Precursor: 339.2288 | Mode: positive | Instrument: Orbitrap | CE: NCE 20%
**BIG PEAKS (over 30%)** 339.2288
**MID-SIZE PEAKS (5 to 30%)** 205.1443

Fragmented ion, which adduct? [M+H]+. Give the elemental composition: C19H26N6. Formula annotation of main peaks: 205.1443 C11H17N4+. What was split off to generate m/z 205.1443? C8H10N2. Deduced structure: Cc1cc(N2CCCC2)nc(N2CCN(Cc3cccnc3)CC2)n1.
